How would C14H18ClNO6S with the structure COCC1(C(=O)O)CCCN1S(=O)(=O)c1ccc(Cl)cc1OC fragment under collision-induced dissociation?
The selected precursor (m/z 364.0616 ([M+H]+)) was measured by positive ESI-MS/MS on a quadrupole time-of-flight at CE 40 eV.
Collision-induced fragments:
strong (>30%): 77.0386 [C6H5+] 82.0654 [C5H8N+] 111.0004 [C6H4Cl+] 112.0766 [C6H10NO+] 114.0918 [C6H12NO+] 157.0064 204.9727 [C7H6ClO3S+]
